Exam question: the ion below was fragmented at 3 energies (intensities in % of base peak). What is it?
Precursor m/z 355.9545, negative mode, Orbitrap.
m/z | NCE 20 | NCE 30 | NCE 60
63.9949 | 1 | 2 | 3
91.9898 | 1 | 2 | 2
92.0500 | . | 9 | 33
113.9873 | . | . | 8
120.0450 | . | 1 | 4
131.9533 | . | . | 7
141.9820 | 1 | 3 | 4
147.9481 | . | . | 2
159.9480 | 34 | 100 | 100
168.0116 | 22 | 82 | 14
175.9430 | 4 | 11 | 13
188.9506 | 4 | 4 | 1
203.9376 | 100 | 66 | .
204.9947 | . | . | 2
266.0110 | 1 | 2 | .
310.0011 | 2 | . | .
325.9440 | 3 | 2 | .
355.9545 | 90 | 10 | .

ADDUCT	[M-H]-
FRAGMENTS	168.0116 C7H6NO2S-; 92.0500 C6H6N-
FORMULA	C14H9Cl2NO4S
NAME	Dotinurad
SMILES	c12ccccc1N(C(=O)c1cc(Cl)c(O)c(Cl)c1)CS2(=O)=O
